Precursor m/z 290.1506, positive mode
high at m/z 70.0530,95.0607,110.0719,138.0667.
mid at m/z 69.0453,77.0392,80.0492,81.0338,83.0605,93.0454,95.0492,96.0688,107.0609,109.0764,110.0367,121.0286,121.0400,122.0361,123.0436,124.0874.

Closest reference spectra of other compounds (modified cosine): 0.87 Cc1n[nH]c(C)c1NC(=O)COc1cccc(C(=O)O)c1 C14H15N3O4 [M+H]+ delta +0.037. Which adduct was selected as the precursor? [M+H]+. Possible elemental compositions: C8H19N9OS (0.0 ppm), C7H21ClFN7O2 (+1.4 ppm), C15H19N3O3 (+2.4 ppm), C8H16FN9O2 (+7.7 ppm); 19 CHNOPSFCl formulas within 10 ppm. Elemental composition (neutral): C15H19N3O3. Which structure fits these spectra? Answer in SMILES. CCOc1ccccc1OCC(=O)Nc1c(C)n[nH]c1C. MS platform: Bruker timsTOF Pro 2. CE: 60 eV. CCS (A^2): 171.3.
